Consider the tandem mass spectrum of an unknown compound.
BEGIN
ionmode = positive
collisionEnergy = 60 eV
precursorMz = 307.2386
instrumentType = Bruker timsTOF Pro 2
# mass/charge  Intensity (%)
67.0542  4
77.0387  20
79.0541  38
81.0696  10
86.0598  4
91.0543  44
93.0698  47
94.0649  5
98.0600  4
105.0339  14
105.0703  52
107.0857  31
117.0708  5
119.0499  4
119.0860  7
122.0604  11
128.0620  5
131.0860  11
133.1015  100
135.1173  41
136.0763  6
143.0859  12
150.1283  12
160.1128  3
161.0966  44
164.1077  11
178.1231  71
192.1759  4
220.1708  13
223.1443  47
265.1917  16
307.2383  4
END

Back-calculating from [M+H]+, 307.2386 - 1.0073 yields a neutral mass of 306.2313 Da.
There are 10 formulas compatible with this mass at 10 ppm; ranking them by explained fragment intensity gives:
C18H30N2O2 +1.9 ppm, 98%
C13H31ClN6 +4.7 ppm, 35%
C11H27FN8O +7.0 ppm, 15%
Note: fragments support C18H30N2O2 best. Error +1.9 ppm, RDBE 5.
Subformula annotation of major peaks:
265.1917 C15H25N2O2+, loss of propene (C3H6)
223.1443 C12H19N2O2+, loss of C6H12
220.1708 C14H22NO+, loss of C4H9NO
178.1231 C11H16NO+, loss of C7H15NO
161.0966 C11H13O+, loss of C7H18N2O
135.1173 C10H15+, loss of C8H16N2O2
133.1015 C10H13+, loss of C8H18N2O2
Bond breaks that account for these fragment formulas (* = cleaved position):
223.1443 *NC(=O)C12CC3CC(C1)CC(C(=O)N*)(C3)C2
135.1173 *C12CC3CC(C1)CC(*)(C3)C2
133.1015 *C12CC3CC(C1)CC(*)(C3)C2
Correct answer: CCCNC(=O)C12CC3CC(C1)CC(C(=O)NCCC)(C3)C2 with formula C18H30N2O2
